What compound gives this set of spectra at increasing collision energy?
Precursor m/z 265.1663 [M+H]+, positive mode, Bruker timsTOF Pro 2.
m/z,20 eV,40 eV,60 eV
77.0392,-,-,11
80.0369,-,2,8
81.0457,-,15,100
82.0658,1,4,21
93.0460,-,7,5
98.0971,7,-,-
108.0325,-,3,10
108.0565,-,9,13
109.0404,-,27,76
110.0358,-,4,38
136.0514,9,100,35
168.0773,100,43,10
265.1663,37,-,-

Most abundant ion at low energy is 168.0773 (C7H10N3O2+); at high energy it is 81.0457 (C4H5N2+).
{"fragments": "168.0773 C7H10N3O2+; 136.0514 C6H6N3O+; 110.0358 C4H4N3O+; 109.0404 C5H5N2O+; 108.0565 C5H6N3+; 108.0325 C5H4N2O+; 82.0658 C5H8N+; 81.0457 C4H5N2+", "formula": "C13H20N4O2", "smiles": "COCCn1cc(NC(=O)N2CC=C(C)CC2)cn1"}
